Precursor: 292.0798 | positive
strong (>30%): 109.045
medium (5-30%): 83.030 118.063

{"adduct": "[M+H-NH3]+", "neutral_mass": "308.0995", "formula": "C15H17FN2O2S", "precursor_ion": "C15H15FNO2S+", "fragments": "118.063 C8H8N+; 109.045 C7H6F+", "diagnostic_ions": "109.045 = fluorobenzyl", "name": "N-(2-amino-2-phenylethyl)-3-fluoro-2-methylbenzene-1-sulfonamide", "smiles": "Cc1c(F)cccc1S(=O)(=O)NCC(N)c1ccccc1", "instrument": "Bruker timsTOF Pro 2", "collision_energy": "40 eV", "ccs": "160.7"}
